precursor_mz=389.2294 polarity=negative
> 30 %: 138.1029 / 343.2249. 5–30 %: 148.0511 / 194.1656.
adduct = [M+HCOO]-
candidate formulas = C13H28F4N6 (+0.1 ppm), C18H28N6O (-3.7 ppm), C18H33FN2OS (+4.2 ppm), C20H31F3O (-4.4 ppm); 10 CHNOPSFCl formulas within 5 ppm
formula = C18H28N6O
fragments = 343.2249 C18H27N6O-; 194.1656 C11H20N3-; 148.0511 C7H6N3O-; 138.1029 C7H12N3-
groups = urea, pyrazole, pyrimidine
smiles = Cc1nccc(CNC(=O)Nc2cc(C(C)(C)C)nn2C(C)(C)C)n1
instrument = Orbitrap ID-X
collision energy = stepped or merged NCE 15/20/60
